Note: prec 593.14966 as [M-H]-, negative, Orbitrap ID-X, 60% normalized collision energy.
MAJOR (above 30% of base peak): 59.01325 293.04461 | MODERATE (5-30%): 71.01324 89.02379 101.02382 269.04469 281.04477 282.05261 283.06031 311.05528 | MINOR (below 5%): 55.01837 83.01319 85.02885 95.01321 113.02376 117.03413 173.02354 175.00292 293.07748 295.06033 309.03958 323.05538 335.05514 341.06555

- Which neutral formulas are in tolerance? C35H23ClN6O2 (-0.3 ppm), C21H23FN10O10 (-2.2 ppm), C27H30O15 (-2.6 ppm), C30H31ClF3O5P (+3.3 ppm), C30H25F3N4O4S (+3.5 ppm); 453 CHNOPSFCl formulas within 5 ppm
- Molecular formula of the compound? C27H30O15
- For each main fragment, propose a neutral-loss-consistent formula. 293.04461 C17H9O5-, 282.05261 C16H10O5-, 89.02379 C3H5O3-, 71.01324 C3H3O2-, 59.01325 C2H3O2-
- Class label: Phenylpropanoids and polyketides > Flavonoids
- Classify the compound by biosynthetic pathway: Shikimates and Phenylpropanoids > Flavonoids
- What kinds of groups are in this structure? phenol; alcohol; glycoside; benzene ring
- Any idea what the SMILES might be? O=c1cc(-c2ccc(O)cc2)oc2cc(O)c(C3OC(CO)C(O)C(O)C3OC3OC(CO)C(O)C(O)C3O)c(O)c12
- Known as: Meloside A
- Occurs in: Cucumis sativus, Cucumis melo
